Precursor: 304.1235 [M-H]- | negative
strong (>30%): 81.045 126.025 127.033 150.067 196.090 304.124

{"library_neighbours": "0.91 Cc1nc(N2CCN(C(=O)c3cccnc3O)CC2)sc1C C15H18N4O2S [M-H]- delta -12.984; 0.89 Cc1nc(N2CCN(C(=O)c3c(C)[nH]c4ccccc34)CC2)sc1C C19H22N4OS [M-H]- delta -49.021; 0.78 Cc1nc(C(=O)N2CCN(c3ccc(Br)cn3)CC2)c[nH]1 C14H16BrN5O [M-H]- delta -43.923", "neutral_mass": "305.1310", "formula": "C14H19N5OS", "smiles": "Cc1nc(N2CCN(C(=O)c3cn[nH]c3C)CC2)sc1C", "instrument": "Orbitrap ID-X", "collision_energy": "NCE 45"}
